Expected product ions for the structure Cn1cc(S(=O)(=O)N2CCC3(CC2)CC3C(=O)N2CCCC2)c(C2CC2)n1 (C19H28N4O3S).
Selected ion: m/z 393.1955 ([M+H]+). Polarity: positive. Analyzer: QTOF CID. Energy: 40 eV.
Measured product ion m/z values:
72.0809[990] = C4H10N+
98.0062[498] = C4H4NS+
98.0603[396] = C5H8NO+
127.0333[388] = C5H7N2S+
139.0330[588] = C6H7N2S+
143.0280[999] = C5H7N2OS+
185.0386[749]
187.0542[410]
CCS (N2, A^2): 193.4
